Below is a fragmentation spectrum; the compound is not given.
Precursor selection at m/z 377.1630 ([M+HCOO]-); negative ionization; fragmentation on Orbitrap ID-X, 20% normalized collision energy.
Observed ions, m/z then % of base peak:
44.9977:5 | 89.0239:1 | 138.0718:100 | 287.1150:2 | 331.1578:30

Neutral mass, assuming [M+HCOO]-: 377.1630 - 44.9982 = 332.1648 Da.
Elemental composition C17H21FN4O2 (-0.2 ppm, RDBE 9), picked from 21 formulas within 5 ppm.
Interpreting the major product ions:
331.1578 C17H20FN4O2-, loss of formic acid from the adduct (CH2O2)
138.0718 C8H9FN-, loss of C10H13N3O4
The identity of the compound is O1CCCC1Cn1cc(NC(=O)Nc2ccc(CC)c(F)c2)cn1, formula C17H21FN4O2.
